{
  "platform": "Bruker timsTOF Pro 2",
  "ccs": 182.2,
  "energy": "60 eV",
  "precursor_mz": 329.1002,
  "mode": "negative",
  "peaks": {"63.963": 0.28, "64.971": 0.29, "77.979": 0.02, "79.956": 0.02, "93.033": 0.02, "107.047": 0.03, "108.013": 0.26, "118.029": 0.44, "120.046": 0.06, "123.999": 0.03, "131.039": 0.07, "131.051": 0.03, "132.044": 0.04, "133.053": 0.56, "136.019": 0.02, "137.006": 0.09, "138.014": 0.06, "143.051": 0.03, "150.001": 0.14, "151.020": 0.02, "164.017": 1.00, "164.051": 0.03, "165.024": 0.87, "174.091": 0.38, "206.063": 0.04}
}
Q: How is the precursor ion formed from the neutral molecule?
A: [M-H]-
Q: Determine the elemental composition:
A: C14H22N2O3S2
Q: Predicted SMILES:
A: CCNS(=O)(=O)C1CCN(Cc2ccc(S(C)=O)cc2)C1
